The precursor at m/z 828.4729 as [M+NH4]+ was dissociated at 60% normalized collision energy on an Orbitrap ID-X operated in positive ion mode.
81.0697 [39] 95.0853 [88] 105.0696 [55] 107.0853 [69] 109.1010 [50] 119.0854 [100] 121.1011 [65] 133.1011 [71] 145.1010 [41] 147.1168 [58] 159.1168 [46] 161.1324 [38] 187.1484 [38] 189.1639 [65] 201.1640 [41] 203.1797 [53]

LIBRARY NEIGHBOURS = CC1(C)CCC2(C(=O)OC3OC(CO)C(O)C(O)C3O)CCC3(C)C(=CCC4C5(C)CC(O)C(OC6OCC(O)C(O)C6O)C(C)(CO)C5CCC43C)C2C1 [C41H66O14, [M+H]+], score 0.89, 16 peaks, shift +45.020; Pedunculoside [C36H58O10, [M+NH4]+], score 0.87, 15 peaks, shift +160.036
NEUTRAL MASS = 810.4402
FORMULA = C42H66O15
FRAGMENTS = 133.1011 C10H13+, 119.0854 C9H11+, 95.0853 C7H11+
RDBE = 10
CLASS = Terpene glycosides
SMILES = CC1(C)CCC2(C(=O)OC3OC(CO)C(O)C(O)C3O)CCC3(C)C(=CCC4C5(C)CC(O)C(OC6OC(C(=O)O)C(O)C(O)C6O)C(C)(C)C5CCC43C)C2C1
REPORTED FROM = Galium rivale
